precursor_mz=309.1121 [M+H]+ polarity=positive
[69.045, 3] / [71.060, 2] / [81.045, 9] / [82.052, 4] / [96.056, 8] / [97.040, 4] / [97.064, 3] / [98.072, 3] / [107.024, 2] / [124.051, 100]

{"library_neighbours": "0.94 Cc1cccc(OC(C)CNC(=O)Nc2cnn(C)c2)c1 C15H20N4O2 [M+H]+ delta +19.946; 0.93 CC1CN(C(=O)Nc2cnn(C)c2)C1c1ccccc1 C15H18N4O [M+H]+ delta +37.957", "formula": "C14H17ClN4O2", "fragments": "124.051 C5H6N3O+, 96.056 C4H6N3+, 81.045 C4H5N2+", "groups": "urea; benzene ring; pyrazole; aryl chloride", "name": "1-[2-(3-chlorophenoxy)propyl]-3-(1-methyl-1H-pyrazol-4-yl)urea", "smiles": "CC(CNC(=O)Nc1cnn(C)c1)Oc1cccc(Cl)c1", "instrument": "Bruker timsTOF Pro 2", "collision_energy": "40 eV", "ccs": "172.5"}
